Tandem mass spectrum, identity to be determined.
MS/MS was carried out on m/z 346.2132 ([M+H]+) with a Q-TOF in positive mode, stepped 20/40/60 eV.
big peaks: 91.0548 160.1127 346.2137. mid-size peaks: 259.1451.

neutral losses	C4H9NO (morpholine) to 259.1451
formula	C19H27N3O3
groups	amide; tertiary amine; benzene ring; morpholine; pyrrolidine
smiles	O=C(NCCC(=O)N1CCOCC1)C1CCCN1Cc1ccccc1
